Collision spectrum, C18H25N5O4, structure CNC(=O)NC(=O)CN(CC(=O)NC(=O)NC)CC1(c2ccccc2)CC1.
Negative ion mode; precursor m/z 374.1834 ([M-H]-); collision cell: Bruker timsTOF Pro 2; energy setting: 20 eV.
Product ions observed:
- (201.1038; 3) [C12H13N2O-]
- (243.1139; 100) [C14H15N2O2-]
- (260.1401; 89) [C14H18N3O2-]
- (317.1615; 18) [C16H21N4O3-]
